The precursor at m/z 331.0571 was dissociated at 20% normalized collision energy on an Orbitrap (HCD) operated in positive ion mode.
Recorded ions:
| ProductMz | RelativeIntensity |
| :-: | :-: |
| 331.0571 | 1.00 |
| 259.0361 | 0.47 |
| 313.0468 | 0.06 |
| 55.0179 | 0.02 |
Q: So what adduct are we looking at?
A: [M+H]+
Q: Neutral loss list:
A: H2O (water) to 313.0468
Q: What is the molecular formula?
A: C16H14N2O2S2
Q: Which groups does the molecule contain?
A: carboxylic acid, thioether, benzene ring, thiophene, pyrimidine
Q: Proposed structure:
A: Cc1ccc(-c2csc3ncnc(SCCC(=O)O)c23)cc1
Q: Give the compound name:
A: TTP 22
